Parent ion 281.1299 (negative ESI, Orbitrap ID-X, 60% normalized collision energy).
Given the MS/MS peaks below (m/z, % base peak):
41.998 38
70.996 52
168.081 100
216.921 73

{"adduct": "[M-H]-", "candidate_formulas": "C8H20FN6O2P (+0.8 ppm), C10H18N8S (-1.2 ppm), C17H18N2O2 (+1.2 ppm), C15H23O3P (-4.6 ppm); 12 CHNOPSFCl formulas within 5 ppm", "formula": "C17H18N2O2", "groups": "amide, benzene ring, pyridine", "smiles": "Cc1cccc(-c2cncc(C(=O)NC3CCOC3)c2)c1", "name": "5-(3-methylphenyl)-N-(oxolan-3-yl)pyridine-3-carboxamide"}
